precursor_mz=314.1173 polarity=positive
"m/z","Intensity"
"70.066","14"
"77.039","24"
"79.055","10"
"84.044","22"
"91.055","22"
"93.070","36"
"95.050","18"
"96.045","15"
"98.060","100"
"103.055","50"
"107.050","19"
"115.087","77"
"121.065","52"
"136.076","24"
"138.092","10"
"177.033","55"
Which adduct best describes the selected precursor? [M+H]+
Molecular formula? C13H19N3O4S
Which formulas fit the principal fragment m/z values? 121.065 C8H9O+; 115.087 C5H11N2O+; 98.060 C5H8NO+
RDB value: 6
Which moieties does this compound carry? lactam; sulfonamide; pyrrolidine; furan
SMILES: O=C1CCC(CNS(=O)(=O)N2CCCC2c2ccco2)N1
Which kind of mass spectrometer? Bruker timsTOF Pro 2
Collision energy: 40 eV
Collision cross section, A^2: 162.5
